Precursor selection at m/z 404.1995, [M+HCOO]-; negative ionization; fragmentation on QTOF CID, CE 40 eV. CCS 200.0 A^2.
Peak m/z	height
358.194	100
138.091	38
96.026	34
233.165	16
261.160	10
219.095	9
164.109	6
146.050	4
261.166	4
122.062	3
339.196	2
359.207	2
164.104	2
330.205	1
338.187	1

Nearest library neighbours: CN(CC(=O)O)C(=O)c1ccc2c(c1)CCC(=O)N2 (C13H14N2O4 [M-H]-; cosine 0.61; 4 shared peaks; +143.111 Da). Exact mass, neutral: 359.2009. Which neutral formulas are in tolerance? C12H28ClF2N7O (+0.3 ppm), C20H26FN3O2 (+1.1 ppm), C16H22FN9 (+8.6 ppm); 40 CHNOPSFCl formulas within 10 ppm. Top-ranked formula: C20H26FN3O2. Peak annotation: 358.194 C20H25FN3O2-, 261.160 C15H21N2O2-, 233.165 C14H21N2O-, 219.095 C12H12FN2O-, 138.091 C8H12NO-, 96.026 C5H3FN-. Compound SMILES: CC1CC(NC(=O)C23CCCCC2C3)CCN1C(=O)c1ccncc1F.
